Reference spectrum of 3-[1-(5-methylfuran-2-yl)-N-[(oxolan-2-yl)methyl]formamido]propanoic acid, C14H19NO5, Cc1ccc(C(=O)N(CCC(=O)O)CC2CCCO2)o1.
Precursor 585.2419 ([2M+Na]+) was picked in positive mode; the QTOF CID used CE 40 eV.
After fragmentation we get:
m/e,RelativeIntensity,Annotation
178.085,23,C8H13NNaO2+
304.116,100,C14H19NNaO5+
Collision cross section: 233.8
